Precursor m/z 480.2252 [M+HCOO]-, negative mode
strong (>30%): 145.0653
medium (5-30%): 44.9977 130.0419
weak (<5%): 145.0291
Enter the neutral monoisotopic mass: 435.2270
Which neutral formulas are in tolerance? C24H29N5O3 (-0.1 ppm), C16H30F5N5O3 (+0.3 ppm), C15H35ClFN5O6 (+2.3 ppm), C16H33F4N5O2S (-4.9 ppm); 47 CHNOPSFCl formulas within 5 ppm
Empirical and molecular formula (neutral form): C24H29N5O3
Can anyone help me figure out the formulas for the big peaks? 145.0653 C10H9O-
Structure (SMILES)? CCc1ccc2occ(C(=O)NC3CCCN(c4cc(N5CCOCC5)ncn4)C3)c2c1
Instrument: Orbitrap ID-X
Collision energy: 60% (normalized)
